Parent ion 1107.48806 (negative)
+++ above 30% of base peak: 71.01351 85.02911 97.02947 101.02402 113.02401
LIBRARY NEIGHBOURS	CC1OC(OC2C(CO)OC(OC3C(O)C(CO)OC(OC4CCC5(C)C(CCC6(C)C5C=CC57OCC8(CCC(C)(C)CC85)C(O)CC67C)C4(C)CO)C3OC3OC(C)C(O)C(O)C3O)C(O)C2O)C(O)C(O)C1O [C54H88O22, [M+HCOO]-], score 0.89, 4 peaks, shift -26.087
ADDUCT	[M+HCOO]-
FORMULA	C50H78O24
PRECURSOR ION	C51H79O26-
FRAGMENTS	113.02401 C5H5O3-; 101.02402 C4H5O3-; 97.02947 C5H5O2-; 85.02911 C4H5O2-; 71.01351 C3H3O2-
DIAGNOSTIC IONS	113.02401 = hexuronic-acid or hexose ring fragment
CLASS	Steroidal glycosides
SMILES	CC1CCC2(OC1)OC1CC3C4CCC5CC(OC6OC(CO)C(OC7OC(CO)C(O)C(OC8OCC(O)C(O)C8O)C7OC7OC(CO)C(O)C(O)C7O)C(O)C6O)C(O)CC5(C)C4=CC(=O)C3(C)C1C2C
MAIN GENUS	Hosta
INSTRUMENT	Orbitrap ID-X
COLLISION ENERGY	NCE 60
